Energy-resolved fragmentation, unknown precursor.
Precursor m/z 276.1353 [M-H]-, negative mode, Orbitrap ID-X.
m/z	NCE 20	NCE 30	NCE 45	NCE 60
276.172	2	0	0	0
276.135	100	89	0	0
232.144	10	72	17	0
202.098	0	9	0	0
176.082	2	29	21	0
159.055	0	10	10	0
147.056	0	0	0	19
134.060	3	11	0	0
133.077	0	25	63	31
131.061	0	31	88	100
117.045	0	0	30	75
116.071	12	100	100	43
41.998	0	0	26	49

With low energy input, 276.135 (C14H18N3O3-) is the prominent product ion; with high energy input, 131.061 (C8H7N2-) is.
FRAGMENTS	232.144 C13H18N3O-; 176.082 C9H10N3O-; 159.055 C9H7N2O-; 147.056 C8H7N2O-; 134.060 C8H8NO-; 133.077 C8H9N2-; 131.061 C8H7N2-; 117.045 C7H5N2-
FORMULA	C14H19N3O3
SMILES	O=C(O)CCCCNC(=O)C1CCc2ncncc2C1
